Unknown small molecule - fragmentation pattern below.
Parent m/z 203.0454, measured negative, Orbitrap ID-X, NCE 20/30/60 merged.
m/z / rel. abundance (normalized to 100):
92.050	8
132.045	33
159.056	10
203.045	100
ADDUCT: [M-H]-
FORMULA: C10H8N2O3
GROUPS: carboxylic acid, benzene ring, pyrazole
SMILES: O=C(O)c1nn(-c2ccccc2)cc1O
